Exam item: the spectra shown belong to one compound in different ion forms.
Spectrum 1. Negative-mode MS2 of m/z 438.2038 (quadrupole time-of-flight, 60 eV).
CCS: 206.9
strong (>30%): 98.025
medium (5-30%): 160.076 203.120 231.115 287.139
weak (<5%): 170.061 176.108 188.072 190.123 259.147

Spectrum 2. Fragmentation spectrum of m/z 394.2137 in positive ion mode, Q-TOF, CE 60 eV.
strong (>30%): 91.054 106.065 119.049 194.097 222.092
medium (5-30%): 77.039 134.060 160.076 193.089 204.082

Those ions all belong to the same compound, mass 393.2056 from 438.2038 as [M+HCOO]-, 393.2064 from 394.2137 as [M+H]+.
Chemical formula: C23H27N3O3
List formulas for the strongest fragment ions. from the [M+HCOO]- precursor, 287.139 C16H19N2O3-; 231.115 C13H15N2O2-; 203.120 C12H15N2O-; 160.076 C10H10NO-; 98.025 C4H4NO2-
Best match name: N-({3-[(butan-2-yl)carbamoyl]phenyl}methyl)-5-oxo-1-phenylpyrrolidine-3-carboxamide
Connectivity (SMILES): CCC(C)NC(=O)c1cccc(CNC(=O)C2CC(=O)N(c3ccccc3)C2)c1
